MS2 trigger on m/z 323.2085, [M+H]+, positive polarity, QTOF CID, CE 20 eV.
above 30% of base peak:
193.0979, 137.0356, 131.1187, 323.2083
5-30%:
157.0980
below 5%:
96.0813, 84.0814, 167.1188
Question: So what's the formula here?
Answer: C16H26N4O3
Question: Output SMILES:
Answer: CC(C)COc1ccc(NC(=O)NCC2(O)CCN(C)C2)cn1
